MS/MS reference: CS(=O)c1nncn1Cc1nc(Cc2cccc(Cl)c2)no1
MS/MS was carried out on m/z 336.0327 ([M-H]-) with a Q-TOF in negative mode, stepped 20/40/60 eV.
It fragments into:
# major, 30-100%
96.0203 / 114.9842 / 130.0074 [C3H4N3OS-] / 148.0258 [C5H2N5O-]
# moderate, 5-30%
78.0099 [C3N3-] / 87.9737 / 106.0049 / 120.0312 [C4H2N5-] / 121.0148 / 211.0168 [C6H5N5O2S-] / 220.0283 / 336.0332 [C13H11ClN5O2S-]
CCS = 182.7
